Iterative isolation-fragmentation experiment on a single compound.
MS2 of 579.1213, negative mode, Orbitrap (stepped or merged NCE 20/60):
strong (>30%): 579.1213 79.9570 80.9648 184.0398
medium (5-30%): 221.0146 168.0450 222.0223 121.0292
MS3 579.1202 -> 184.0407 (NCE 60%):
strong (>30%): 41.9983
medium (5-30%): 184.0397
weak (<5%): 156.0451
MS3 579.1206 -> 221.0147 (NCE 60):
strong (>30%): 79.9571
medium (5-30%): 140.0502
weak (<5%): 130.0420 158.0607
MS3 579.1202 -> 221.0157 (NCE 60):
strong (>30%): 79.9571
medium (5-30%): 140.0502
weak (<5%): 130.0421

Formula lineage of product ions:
C32H23N2O7S- -(C22H16NO4)-> C10H7NO3S-
C32H23N2O7S- -(C22H16NO4)-> C10H7NO3S-
{"adduct": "[M-H]-", "formula": "C32H24N2O7S", "smiles": "N(C(=O)c1ccc(C(=O)OC)cc1)c1ccc(-c2ccc(C(=O)Nc3cccc4cccc(S(=O)(=O)O)c34)cc2)cc1", "name": "DRI-C21045"}
